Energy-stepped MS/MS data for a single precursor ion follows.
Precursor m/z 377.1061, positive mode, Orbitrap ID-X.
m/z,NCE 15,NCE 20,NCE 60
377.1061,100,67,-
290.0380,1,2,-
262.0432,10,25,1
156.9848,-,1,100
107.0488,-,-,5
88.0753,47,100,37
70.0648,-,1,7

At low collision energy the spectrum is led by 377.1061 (C19H19ClFN2O3+); at high energy, 156.9848 (C7H3ClFO+) takes over.
ADDUCT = [M+H]+
FRAGMENTS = 262.0432 C14H10ClFNO+, 156.9848 C7H3ClFO+, 88.0753 C4H10NO+
FORMULA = C19H18ClFN2O3
SMILES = O=C(Nc1ccc(CC(=O)N2CCOCC2)cc1)c1ccc(F)cc1Cl
